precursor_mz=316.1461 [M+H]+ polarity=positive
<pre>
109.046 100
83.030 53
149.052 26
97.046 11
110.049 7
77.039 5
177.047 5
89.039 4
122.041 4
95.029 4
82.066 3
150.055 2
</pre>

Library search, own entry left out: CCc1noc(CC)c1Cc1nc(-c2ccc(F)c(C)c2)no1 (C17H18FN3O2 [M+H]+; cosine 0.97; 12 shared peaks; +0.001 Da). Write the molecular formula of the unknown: C17H18FN3O2. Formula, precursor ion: C17H19FN3O2+. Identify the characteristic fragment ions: 109.046 = fluorobenzyl; 77.039 = phenyl. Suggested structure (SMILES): CCc1noc(CC)c1Cc1nc(-c2ccc(C)c(F)c2)no1. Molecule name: 5-[(3,5-diethyl-1,2-oxazol-4-yl)methyl]-3-(3-fluoro-4-methylphenyl)-1,2,4-oxadiazole. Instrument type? Bruker timsTOF Pro 2. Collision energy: 60 eV. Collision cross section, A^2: 181.0.
